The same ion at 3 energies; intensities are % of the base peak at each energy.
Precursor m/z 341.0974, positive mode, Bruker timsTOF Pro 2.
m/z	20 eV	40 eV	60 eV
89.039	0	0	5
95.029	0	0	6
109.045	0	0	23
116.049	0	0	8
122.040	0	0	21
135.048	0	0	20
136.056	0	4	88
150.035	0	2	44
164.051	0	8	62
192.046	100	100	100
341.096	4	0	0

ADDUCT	[M+H]+
FRAGMENTS	192.046 C10H7FNO2+; 164.051 C9H7FNO+; 150.035 C8H5FNO+; 136.056 C8H7FN+; 135.048 C5H11O2S+; 122.040 C7H5FN+; 109.045 C7H6F+
FORMULA	C15H17FN2O4S
SMILES	CC1(NC(=O)c2cc3c(cc2F)NC(=O)CC3)CCS(=O)(=O)C1
